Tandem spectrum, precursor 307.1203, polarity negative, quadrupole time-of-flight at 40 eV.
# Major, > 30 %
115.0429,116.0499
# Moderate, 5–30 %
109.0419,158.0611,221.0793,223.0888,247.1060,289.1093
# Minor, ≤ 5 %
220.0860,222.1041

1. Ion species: [M-H]-
2. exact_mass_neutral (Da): 308.1273
3. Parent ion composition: C17H15N4O2-
4. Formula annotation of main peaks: 289.1093 C17H13N4O-; 158.0611 C10H8NO-; 116.0499 C8H6N-; 115.0429 C8H5N-; 109.0419 C5H5N2O-
5. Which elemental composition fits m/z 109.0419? C5H5N2O-
6. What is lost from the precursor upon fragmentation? H2O (water) to 289.1093
7. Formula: C17H16N4O2
8. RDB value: 12
9. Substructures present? amide; benzene ring; indole; pyrimidine
10. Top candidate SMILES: C(=O)(c1cc2ccccc2[nH]1)N1CCc2c(ncn(C)c2=O)C1
11. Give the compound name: 7-(1H-indole-2-carbonyl)-3-methyl-3H,4H,5H,6H,7H,8H-pyrido[3,4-d]pyrimidin-4-one
